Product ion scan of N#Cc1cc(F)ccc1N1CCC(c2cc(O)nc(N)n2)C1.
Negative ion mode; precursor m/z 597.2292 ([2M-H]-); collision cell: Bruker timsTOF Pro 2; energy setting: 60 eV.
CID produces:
>30%: m/z 298.1113 [C15H13FN5O-]	256.0893 [C14H11FN3O-]
5-30%: m/z 255.1053 [C14H12FN4-]	135.0362 [C7H4FN2-]	150.0678 [C7H8N3O-]
<5%: m/z 107.0617 [C6H7N2-]
